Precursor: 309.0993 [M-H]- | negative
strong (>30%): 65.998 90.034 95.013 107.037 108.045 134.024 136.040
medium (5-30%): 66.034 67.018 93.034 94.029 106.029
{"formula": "C16H14N4O3", "groups": "urea, benzene ring, pyridine, pyrazole", "smiles": "O=C(NCc1cnn2ccccc12)Nc1ccc2c(c1)OCO2", "instrument": "Orbitrap ID-X", "collision_energy": "NCE 60"}
